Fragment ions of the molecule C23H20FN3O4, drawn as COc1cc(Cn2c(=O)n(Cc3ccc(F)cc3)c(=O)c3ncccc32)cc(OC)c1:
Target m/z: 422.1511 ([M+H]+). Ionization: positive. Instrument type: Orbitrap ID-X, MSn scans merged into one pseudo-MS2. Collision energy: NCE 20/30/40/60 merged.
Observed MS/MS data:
++ 5-30%: 227.0867 212.0632 196.0683 184.0683 183.0604 164.0454 [C7H6N3O2+] 163.0542 151.0752 [C9H11O2+] 137.0346 91.0541 [C7H7+] 83.0290 82.0287 78.0463 65.0385 63.0228 57.0134
+++ 30-100%: 422.1509 [C23H21FN3O4+] 259.1129 123.0603 109.0446 [C7H6F+]
